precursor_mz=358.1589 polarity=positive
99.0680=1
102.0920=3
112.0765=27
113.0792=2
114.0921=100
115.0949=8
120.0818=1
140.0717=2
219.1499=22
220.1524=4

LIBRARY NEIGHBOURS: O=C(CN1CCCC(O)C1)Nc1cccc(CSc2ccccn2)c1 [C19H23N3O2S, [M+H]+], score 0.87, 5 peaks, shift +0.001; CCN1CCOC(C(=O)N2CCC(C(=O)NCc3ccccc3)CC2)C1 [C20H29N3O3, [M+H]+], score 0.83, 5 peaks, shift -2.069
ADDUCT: [M+H]+
CANDIDATE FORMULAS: C15H26ClF2NO4 (-0.6 ppm), C17H17F2N7 (+0.8 ppm), C19H23N3O2S (+1.5 ppm), C16H24F5NS (-9.3 ppm); 68 CHNOPSFCl formulas within 10 ppm
FORMULA: C19H23N3O2S
FRAGMENTS: 219.1499 C13H19N2O+, 114.0921 C6H12NO+, 112.0765 C6H10NO+
SMILES: CC1COCCN1CC(=O)Nc1cccc(CSc2ccccn2)c1
INSTRUMENT: Bruker timsTOF Pro 2
COLLISION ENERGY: 40 eV
CCS: 185.1
